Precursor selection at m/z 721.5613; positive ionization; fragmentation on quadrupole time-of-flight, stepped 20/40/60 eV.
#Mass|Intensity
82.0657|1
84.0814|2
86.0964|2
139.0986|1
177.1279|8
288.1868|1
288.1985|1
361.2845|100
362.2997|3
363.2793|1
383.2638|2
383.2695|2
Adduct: [2M+H]+
Formula: C22H36N2O2
Fragments: 361.2845 C22H37N2O2+; 177.1279 C12H17O+
Diagnostic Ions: 84.0814 = tetrahydropyridinium (piperidine type)
Smiles: CCN(CC)C1CCN(C(=O)C(C)Oc2cccc(C(C)(C)C)c2)CC1
